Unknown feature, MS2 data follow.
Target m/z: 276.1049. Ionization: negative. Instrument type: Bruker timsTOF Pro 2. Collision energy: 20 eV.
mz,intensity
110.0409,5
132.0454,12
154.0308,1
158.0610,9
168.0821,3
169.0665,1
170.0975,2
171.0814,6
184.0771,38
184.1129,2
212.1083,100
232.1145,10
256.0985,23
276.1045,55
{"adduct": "[M-H]-", "neutral_mass": "277.1114", "precursor_ion": "C15H15FNO3-", "fragments": "256.0985 C15H14NO3-, 212.1083 C14H14NO-, 184.0771 C12H10NO-", "neutral_losses": "FH (hydrogen fluoride) to 256.0985", "formula": "C15H16FNO3", "rdbe": "8", "groups": "carboxylic acid, amide, benzene ring, aryl fluoride", "smiles": "O=C(CC1=CCCCC1)Nc1cc(C(=O)O)ccc1F"}
